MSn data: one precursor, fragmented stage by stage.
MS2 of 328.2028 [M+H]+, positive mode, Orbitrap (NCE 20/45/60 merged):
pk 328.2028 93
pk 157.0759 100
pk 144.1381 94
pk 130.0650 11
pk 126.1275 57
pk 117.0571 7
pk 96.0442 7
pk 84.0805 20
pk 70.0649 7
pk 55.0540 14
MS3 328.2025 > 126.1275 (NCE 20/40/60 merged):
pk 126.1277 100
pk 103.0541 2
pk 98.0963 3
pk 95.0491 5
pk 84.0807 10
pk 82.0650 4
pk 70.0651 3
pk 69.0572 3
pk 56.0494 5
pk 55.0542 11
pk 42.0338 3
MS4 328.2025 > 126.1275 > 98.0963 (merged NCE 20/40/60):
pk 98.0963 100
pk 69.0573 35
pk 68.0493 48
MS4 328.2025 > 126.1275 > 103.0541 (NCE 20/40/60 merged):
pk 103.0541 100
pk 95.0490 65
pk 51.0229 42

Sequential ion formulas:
C19H26N3O2+ -(C11H10N2O2)-> C8H16N+ -(C2H4)-> C6H12N+
C19H26N3O2+ -(C11H10N2O2)-> C8H16N+ -(H9N)-> C8H7+
Formula: C19H25N3O2
Smiles: CCC1(CO)CCN(C(=O)Cc2ccn(-c3ccccc3)n2)CC1
